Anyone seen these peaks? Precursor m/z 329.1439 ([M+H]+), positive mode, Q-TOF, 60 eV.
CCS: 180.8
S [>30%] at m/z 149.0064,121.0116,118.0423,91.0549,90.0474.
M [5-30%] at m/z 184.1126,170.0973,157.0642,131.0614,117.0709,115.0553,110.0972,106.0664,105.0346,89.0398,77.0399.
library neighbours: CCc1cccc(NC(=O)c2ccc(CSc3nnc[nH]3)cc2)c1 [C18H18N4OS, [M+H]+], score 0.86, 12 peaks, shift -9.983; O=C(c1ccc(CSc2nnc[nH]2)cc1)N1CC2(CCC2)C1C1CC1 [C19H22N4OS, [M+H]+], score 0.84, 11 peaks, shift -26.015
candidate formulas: C13H23ClF2N2O3 (+0.3 ppm), C14H27ClFO3P (-1.3 ppm), C11H19F3N4O4 (+2.4 ppm), C17H20N4OS (+2.6 ppm), C11H25ClN4O3S (+9.2 ppm); 50 CHNOPSFCl formulas within 10 ppm
formula: C17H20N4OS
fragments: 149.0064 C8H5OS+, 121.0116 C7H5S+, 91.0549 C7H7+, 90.0474 C7H6+, 89.0398 C7H5+
smiles: C1CC(C2CC2)N(C(=O)c2ccc(CSc3nnc[nH]3)cc2)C1
